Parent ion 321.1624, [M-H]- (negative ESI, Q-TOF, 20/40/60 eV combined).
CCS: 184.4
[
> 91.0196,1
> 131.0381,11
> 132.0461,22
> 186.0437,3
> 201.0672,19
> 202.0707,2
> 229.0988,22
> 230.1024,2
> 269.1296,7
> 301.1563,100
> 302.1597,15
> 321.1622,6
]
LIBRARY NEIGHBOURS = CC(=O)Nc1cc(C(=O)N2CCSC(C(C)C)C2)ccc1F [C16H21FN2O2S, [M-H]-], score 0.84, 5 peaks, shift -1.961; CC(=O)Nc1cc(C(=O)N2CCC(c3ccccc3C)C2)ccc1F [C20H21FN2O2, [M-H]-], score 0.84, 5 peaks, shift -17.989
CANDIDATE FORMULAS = C17H23FN2O3 (+1.3 ppm), C13H22N8S (+2.7 ppm), C12H27ClN6S (-3.0 ppm), C12H26N4O4S (+6.8 ppm); 28 CHNOPSFCl formulas within 10 ppm
FORMULA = C17H23FN2O3
NEUTRAL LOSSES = FH (hydrogen fluoride) to 301.1563
RDBE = 7
SMILES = COC1(C)CC(NC(=O)c2ccc(F)c(NC(C)=O)c2)C1(C)C
